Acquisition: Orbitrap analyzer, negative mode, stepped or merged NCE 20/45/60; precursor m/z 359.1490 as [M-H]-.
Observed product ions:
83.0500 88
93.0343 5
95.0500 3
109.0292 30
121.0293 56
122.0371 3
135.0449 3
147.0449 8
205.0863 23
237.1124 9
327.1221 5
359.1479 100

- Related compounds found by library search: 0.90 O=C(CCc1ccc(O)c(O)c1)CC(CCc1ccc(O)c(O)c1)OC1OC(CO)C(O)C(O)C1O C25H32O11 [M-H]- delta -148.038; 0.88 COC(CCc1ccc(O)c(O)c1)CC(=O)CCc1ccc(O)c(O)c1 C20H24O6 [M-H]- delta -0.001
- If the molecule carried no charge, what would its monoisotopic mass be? 360.1573
- Candidate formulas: C19H19F3N4 (+0.3 ppm), C16H28F4S2 (-1.6 ppm), C20H24O6 (-2.8 ppm), C14H28ClF2N2O2P (+4.9 ppm); 38 CHNOPSFCl formulas within 5 ppm
- Which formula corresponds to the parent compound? C20H24O6
- Annotated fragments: 237.1124 C13H17O4-, 205.0863 C12H13O3-, 121.0293 C7H5O2-, 109.0292 C6H5O2-, 83.0500 C5H7O-
- Deduced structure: COC(CCC(=O)CCc1ccc(O)c(O)c1)Cc1ccc(O)c(O)c1
